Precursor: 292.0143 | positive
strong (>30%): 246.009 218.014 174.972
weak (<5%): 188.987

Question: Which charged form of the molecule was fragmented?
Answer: [M+H]+
Question: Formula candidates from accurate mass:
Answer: C11H11Cl2NO4 (+1.8 ppm), C10H5N5O4S (+2.7 ppm), C8H7F5NO3P (-4.6 ppm); 53 CHNOPSFCl formulas within 10 ppm
Question: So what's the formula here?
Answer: C11H11Cl2NO4
Question: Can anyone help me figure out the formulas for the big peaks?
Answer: 246.009 C10H10Cl2NO2+; 218.014 C9H10Cl2NO+; 174.972 C7H5Cl2O+
Question: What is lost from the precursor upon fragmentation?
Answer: CH2O2 (formic acid (or H2O + CO)) to 246.009
Question: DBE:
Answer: 6
Question: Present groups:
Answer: carboxylic acid, amide, benzene ring, aryl chloride
Question: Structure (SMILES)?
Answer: CC(NC(=O)COc1ccc(Cl)cc1Cl)C(=O)O
Question: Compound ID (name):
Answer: 2-[2-(2,4-dichlorophenoxy)acetamido]propanoic acid
Question: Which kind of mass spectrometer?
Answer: Bruker timsTOF Pro 2
Question: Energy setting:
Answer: 20 eV
Question: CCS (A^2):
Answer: 162.4
